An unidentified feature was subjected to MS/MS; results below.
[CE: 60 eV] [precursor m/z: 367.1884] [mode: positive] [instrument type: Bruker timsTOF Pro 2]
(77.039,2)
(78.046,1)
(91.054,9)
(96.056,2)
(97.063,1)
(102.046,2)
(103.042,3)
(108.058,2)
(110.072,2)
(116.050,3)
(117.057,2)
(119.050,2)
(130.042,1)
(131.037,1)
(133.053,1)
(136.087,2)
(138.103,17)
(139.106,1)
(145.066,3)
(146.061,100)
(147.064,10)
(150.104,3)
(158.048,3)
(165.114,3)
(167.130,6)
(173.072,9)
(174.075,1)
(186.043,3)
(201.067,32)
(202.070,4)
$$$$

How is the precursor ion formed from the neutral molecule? [M+H]+. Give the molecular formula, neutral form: C19H22N6O2. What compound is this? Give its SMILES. COc1ccc(-c2cc(C(=O)N3CCCC(c4n[nH]c(C)n4)C3)[nH]n2)cc1.
